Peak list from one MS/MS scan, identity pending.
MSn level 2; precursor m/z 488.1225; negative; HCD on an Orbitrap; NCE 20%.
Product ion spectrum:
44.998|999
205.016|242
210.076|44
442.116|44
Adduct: [M+HCOO]-
Neutral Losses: CH2O2 (formic acid from the adduct) to 442.116
Formula: C22H22ClN3O5
Smiles: COc1cc(C(=O)NCCn2nc(-c3ccc(Cl)cc3)ccc2=O)cc(OC)c1OC
